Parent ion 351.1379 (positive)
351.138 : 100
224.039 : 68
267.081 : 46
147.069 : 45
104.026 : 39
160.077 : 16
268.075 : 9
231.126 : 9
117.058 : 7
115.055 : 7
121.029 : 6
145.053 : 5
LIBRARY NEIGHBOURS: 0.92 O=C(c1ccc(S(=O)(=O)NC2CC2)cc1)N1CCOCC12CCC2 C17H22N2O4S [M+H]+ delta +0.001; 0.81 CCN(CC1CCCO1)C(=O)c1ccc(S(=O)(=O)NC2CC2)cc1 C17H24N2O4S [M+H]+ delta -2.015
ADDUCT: [M+H]+
CANDIDATE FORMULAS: C17H22N2O4S (+1.7 ppm), C13H22N2O9 (-5.4 ppm), C11H22ClF3N4O3 (-7.5 ppm); 83 CHNOPSFCl formulas within 10 ppm
FORMULA: C17H22N2O4S
RDBE: 8
GROUPS: amide; sulfonamide; benzene ring; morpholine
SMILES: O=C(c1ccc(S(=O)(=O)NC2CC2)cc1)N1CCOCC1C1CC1
INSTRUMENT: Bruker timsTOF Pro 2
COLLISION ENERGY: 20/40/60 eV combined
CCS: 186.8
